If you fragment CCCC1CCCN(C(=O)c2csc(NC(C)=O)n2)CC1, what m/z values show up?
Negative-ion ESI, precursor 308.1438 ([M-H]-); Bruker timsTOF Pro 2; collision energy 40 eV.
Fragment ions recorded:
# m/e,Abundance,label
308.143,100.0,C15H22N3O2S-
265.126,96.2,
266.133,91.5,C13H20N3OS-
83.025,88.9,
224.112,72.6,
96.987,35.6,C3HN2S-
124.982,33.5,C4HN2OS-
232.146,26.7,
97.995,24.0,C3H2N2S-
264.153,5.8,C14H22N3S-
114.002,4.7,C4H4NOS-
71.991,4.3,
CCS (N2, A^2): 178.9
